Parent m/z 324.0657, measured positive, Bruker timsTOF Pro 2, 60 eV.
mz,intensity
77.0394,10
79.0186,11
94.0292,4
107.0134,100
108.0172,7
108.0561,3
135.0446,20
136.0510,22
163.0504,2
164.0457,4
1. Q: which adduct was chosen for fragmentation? [M+H]+
2. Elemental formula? C13H13N3O5S
3. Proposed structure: O=S(=O)(Nc1noc(C2CC2)n1)c1ccc2c(c1)OCCO2
